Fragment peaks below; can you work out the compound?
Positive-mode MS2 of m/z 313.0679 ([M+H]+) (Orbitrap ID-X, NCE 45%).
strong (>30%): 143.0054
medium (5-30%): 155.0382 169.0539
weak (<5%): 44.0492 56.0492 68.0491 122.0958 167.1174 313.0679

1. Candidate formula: C13H14ClFN4S
2. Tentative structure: Fc1cccc(Cl)c1CN1CCN(c2cnsn2)CC1
